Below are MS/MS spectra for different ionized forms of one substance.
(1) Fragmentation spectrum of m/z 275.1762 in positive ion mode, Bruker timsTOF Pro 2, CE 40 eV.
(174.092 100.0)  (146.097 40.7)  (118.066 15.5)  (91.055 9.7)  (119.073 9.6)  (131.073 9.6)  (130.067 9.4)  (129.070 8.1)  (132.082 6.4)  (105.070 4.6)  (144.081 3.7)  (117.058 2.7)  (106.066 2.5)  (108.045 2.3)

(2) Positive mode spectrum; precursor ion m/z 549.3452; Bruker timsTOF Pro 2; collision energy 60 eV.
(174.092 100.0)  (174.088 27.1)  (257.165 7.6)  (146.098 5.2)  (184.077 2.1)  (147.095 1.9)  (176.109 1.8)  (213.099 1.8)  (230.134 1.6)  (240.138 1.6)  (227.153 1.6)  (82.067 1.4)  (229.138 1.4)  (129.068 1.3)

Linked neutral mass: 274.1689 from 275.1762 as [M+H]+; 274.1690 from 549.3452 as [2M+H]+
{"formula": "C16H22N2O2", "fragments": "from the [M+H]+ precursor, 174.092 C11H12NO+, 146.097 C10H12N+, 119.073 C8H9N+, 118.066 C8H8N+, 91.055 C7H7+", "smiles": "O=C1CCCN1c1cccc(CNCC2(O)CCC2)c1"}
